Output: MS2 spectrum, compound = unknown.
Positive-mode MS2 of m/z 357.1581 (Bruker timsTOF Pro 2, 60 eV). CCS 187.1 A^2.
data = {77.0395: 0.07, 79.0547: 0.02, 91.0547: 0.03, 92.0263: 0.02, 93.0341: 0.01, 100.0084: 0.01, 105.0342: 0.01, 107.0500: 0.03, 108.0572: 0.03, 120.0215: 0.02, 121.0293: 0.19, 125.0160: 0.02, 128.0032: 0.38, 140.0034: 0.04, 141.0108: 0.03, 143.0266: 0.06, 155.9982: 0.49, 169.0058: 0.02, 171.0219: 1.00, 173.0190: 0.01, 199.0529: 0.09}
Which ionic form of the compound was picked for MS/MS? [M+H]+. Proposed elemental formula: C17H25ClN2O4. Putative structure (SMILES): CCOc1cc(CN2CCCC2(COC)C(N)=O)cc(Cl)c1OC.
